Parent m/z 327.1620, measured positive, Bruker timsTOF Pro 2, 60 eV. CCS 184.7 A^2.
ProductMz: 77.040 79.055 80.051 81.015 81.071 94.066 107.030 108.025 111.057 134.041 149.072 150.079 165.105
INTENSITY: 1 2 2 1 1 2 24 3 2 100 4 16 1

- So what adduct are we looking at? [M+H]+
- Which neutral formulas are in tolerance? C18H19FN4O (+1.3 ppm), C15H20F2N4O2 (-2.2 ppm), C10H26N6O2S2 (-3.5 ppm), C8H23ClN10S (+9.5 ppm), C16H29Cl2FO (-9.9 ppm); 41 CHNOPSFCl formulas within 10 ppm
- Top-ranked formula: C18H19FN4O
- Loss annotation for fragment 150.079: C10H10FN2
- 2D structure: n1nc(C)oc1C1CC12CCN(Cc1cc(C#N)ccc1F)CC2
